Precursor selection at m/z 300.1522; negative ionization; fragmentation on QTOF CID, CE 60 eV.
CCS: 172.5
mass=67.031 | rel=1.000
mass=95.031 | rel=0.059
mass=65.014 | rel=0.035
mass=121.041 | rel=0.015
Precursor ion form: [M-H]-
Which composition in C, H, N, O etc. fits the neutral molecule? C17H20FN3O
Product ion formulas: 95.031 C6H4F-; 65.014 C3HN2-
Canonical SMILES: c1cc(C(NC(=O)CCn2cccn2)C2CCC2)ccc1F
